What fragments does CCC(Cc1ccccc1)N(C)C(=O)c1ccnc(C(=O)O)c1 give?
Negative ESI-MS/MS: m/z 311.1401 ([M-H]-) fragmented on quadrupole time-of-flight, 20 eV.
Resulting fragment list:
Strong (30-100%): 188.108 / 311.141
Medium (5-30%): 78.036 / 135.056 / 175.088 / 176.095
Weak (0-5%): 91.056 / 168.082 / 179.046 / 267.151
Ion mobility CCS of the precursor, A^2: 178.7
